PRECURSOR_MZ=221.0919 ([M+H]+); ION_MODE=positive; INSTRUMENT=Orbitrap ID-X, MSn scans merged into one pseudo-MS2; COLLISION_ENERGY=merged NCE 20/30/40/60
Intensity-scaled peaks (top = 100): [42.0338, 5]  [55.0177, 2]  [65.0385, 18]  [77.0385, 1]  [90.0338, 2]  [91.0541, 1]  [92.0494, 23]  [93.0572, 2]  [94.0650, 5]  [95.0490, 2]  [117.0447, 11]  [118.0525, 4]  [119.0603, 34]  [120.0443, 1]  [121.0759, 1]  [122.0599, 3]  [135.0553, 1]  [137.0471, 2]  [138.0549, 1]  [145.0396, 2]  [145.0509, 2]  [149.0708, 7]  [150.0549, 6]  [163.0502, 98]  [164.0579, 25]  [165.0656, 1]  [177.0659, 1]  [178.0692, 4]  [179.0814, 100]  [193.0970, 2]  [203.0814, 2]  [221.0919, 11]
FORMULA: C11H12N2O3
GROUPS: carboxylic acid, lactam, aniline nitrogen, benzene ring
SMILES: N1(C)CCC(=O)Nc2cc(C(=O)O)ccc21
